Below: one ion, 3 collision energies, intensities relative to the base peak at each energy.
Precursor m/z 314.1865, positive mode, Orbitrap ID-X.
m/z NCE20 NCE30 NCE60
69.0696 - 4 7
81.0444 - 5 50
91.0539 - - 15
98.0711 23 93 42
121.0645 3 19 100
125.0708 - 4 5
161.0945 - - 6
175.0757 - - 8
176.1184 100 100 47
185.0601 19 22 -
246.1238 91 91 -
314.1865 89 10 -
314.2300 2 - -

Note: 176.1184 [C10H14N3+] is the top peak at low CE, replaced by 121.0645 [C8H9O+] once the energy is high.
How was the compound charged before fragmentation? [M+H]+
What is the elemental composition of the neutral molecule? C18H23N3O2
SMILES: COc1cccc(CC(=O)Nc2cnn(C3CCCC3)c2C)c1
